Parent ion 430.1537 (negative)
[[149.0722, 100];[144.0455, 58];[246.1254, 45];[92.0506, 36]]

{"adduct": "[M+Cl]-", "formula": "C22H25N3O4", "rdbe": "12", "smiles": "c1ccc(C(=O)N2CCCC2C(=O)Nc2cccc(C(=O)NC)c2)c(OCC)c1", "instrument": "Orbitrap ID-X", "collision_energy": "NCE 60%"}
